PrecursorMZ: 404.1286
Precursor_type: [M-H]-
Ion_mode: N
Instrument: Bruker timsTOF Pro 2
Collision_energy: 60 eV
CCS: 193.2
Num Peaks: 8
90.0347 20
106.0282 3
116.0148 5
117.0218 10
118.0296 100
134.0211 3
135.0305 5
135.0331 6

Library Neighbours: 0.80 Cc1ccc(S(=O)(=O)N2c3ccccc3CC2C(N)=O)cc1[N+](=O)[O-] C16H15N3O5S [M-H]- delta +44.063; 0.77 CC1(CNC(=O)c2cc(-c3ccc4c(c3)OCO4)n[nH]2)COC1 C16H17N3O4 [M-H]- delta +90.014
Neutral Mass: 405.1358
Formula: C19H23N3O5S
Fragments: 135.0331 C7H5NO2-, 118.0296 C7H4NO-, 117.0218 C7H3NO-, 116.0148 C7H2NO-, 90.0347 C6H4N-
Rdbe: 10
Smiles: Cc1ccc(S(=O)(=O)N(CCN2CCOCC2)c2ccccc2)cc1[N+](=O)[O-]
